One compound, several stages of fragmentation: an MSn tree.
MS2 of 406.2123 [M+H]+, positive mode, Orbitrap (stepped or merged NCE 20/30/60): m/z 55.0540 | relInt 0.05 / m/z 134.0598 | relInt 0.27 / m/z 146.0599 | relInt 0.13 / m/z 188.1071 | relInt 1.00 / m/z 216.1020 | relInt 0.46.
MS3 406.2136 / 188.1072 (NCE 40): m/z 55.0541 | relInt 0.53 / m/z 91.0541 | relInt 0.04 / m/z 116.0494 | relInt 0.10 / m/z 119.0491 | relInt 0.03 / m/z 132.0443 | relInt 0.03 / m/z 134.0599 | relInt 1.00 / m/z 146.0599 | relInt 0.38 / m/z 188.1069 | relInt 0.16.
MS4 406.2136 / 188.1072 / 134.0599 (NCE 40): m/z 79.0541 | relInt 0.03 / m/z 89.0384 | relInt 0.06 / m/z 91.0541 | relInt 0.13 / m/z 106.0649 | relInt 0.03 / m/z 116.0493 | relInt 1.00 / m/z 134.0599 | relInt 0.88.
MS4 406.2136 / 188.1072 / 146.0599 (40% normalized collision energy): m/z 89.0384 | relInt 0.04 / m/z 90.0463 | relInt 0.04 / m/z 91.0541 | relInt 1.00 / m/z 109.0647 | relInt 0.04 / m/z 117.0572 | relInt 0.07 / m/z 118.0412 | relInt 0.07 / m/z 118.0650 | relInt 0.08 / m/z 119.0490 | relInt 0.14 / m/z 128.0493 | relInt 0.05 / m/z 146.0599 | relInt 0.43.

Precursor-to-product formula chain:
C24H28N3O3+, minus C12H14N2O2 gives C12H14NO+, minus C4H6 gives C8H8NO+
C24H28N3O3+, minus C12H14N2O2 gives C12H14NO+, minus C3H6 gives C9H8NO+
formula	C24H27N3O3
class	Carboxylic acids and derivatives
smiles	COc1ccc2[nH]cc(CCNC(=O)C(C(C)C)N3Cc4ccccc4C3=O)c2c1
name	EiM08-27874
